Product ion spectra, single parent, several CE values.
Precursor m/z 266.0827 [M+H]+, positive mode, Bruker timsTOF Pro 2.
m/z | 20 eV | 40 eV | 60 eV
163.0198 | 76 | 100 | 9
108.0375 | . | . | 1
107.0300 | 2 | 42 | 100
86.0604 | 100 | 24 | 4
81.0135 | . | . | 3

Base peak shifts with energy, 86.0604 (C4H8NO+) first, then 107.0300 (C7H4F+) at the top of the ramp.
- Which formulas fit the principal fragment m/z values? 163.0198 C9H4FO2+, 107.0300 C7H4F+, 86.0604 C4H8NO+
- Formula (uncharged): C13H12FNO4
- Inferred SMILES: O(CCC(=O)NC)C(=O)c1cc2cc(F)ccc2o1
